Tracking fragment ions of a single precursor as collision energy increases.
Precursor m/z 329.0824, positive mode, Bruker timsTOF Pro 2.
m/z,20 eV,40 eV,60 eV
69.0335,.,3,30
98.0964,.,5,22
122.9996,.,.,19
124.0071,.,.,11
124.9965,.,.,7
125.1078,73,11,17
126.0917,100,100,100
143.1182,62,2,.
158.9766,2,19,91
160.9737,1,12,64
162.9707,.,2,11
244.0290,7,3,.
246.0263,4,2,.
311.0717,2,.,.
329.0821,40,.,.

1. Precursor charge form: [M+H]+
2. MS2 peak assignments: 158.9766 C7H5Cl2+; 143.1182 C7H15N2O+; 126.0917 C7H12NO+; 125.1078 C7H13N2+; 124.0071 C7H5Cl+; 122.9996 C7H4Cl+; 98.0964 C6H12N+; 69.0335 C4H5O+
3. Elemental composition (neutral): C15H18Cl2N2O2
4. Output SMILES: CC(CN1CCCC1=O)NC(=O)Cc1cc(Cl)ccc1Cl
